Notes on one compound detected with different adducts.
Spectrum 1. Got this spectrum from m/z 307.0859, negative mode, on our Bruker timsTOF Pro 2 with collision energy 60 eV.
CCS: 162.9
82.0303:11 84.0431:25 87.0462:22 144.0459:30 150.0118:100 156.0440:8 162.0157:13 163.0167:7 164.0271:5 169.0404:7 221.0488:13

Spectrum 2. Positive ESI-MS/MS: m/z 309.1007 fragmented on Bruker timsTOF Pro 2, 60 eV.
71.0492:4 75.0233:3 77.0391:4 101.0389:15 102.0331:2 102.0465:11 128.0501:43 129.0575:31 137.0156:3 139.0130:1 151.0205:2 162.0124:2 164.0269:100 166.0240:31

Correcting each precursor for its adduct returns 308.0932 from 307.0859 as [M-H]-; 308.0934 from 309.1007 as [M+H]+.
Formula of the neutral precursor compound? C15H17ClN2O3. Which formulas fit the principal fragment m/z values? from the [M-H]- precursor, 221.0488 C11H10ClN2O-; 169.0404 C10H5N2O-; 150.0118 C8H5ClN-; 87.0462 C4H7O2-; 82.0303 C4H4NO-. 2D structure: COCC1(O)CN(C(=O)Cc2c[nH]c3cccc(Cl)c23)C1.
